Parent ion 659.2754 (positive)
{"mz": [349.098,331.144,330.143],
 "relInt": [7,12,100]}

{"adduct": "[2M+H]+", "formula": "C18H17F2N3O", "instrument": "Bruker timsTOF Pro 2", "collision_energy": "40 eV", "ccs": "247.0"}
